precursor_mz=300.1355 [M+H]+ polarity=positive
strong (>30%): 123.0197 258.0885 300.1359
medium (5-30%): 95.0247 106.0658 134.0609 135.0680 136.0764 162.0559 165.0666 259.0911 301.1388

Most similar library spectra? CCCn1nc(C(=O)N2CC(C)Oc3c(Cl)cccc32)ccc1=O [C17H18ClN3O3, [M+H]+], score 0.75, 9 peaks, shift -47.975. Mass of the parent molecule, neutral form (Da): 299.1270. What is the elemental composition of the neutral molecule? C16H17N3O3. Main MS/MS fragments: 258.0885 C13H12N3O3+; 165.0666 C8H9N2O2+; 134.0609 C8H8NO+; 123.0197 C5H3N2O2+; 95.0247 C4H3N2O+. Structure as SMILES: CCCn1nc(C(=O)N2CCOc3ccccc32)ccc1=O. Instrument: Bruker timsTOF Pro 2. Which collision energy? 20/40/60 eV combined.
